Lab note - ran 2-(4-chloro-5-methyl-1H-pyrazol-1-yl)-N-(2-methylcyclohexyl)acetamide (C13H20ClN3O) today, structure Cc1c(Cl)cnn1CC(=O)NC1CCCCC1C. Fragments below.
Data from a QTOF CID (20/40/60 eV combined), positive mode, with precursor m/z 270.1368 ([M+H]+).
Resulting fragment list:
m/z 69.0701 (3%) (C5H9+); 97.1014 (39%) (C7H13+); 102.0104 (6%); 117.0214 (12%) (C4H6ClN2+); 129.0217 (75%) (C5H6ClN2+); 156.0331 (3%) (C6H7ClN3+); 157.0177 (2%) (C6H6ClN2O+); 174.0435 (100%) (C6H9ClN3O+); 270.1372 (58%) (C13H21ClN3O+)
Collision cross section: 166.3
